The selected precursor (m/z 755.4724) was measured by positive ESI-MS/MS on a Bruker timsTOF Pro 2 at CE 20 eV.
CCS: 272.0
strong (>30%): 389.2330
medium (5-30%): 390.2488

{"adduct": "[2M+Na]+", "neutral_mass": "366.2420", "formula": "C22H30N4O"}
